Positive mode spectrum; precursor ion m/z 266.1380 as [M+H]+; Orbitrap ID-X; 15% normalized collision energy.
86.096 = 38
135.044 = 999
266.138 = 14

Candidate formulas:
C9H20ClN5O2 (+0.6 ppm), C8H20N5O3P (+1.3 ppm), C15H20FNS (+2.5 ppm), C14H19NO4 (-2.6 ppm), C7H16FN7O3 (+3.2 ppm); 6 CHNOPSFCl formulas within 5 ppm
Deduce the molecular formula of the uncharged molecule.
C14H19NO4
Chemical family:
Organic acids and derivatives > Carboxylic acids and derivatives > Amino acids, peptides, and analogues
Give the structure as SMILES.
COc1ccc(C(=O)NC(CC(C)C)C(=O)O)cc1
